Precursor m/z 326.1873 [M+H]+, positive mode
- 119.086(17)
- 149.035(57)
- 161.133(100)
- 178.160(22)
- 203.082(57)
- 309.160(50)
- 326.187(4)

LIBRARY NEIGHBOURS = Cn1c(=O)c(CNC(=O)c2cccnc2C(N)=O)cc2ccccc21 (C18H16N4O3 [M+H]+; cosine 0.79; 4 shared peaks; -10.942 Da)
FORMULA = C19H23N3O2
SMILES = CCc1ccc(C(C)(C)CNC(=O)c2cccnc2C(N)=O)cc1
NAME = N3-[2-(4-ethylphenyl)-2-methylpropyl]pyridine-2,3-dicarboxamide
INSTRUMENT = Bruker timsTOF Pro 2
COLLISION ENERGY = 20 eV
CCS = 179.2
